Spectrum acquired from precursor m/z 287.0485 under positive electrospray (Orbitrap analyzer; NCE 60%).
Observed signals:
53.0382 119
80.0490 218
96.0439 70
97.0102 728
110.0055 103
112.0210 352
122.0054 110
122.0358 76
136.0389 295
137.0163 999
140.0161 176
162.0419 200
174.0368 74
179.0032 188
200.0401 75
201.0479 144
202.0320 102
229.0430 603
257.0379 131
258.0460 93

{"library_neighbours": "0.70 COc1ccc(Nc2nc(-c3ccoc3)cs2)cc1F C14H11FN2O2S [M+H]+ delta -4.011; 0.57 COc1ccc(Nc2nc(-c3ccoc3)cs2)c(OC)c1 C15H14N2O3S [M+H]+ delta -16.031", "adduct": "[M+H]+", "neutral_mass": "286.0412", "formula": "C14H10N2O3S", "precursor_ion": "C14H11N2O3S+", "neutral_losses": "CH2O (formaldehyde) to 257.0379", "groups": "aniline nitrogen, benzene ring, furan, thiazole", "smiles": "c1cc(-c2csc(Nc3ccc4c(c3)OCO4)n2)co1"}
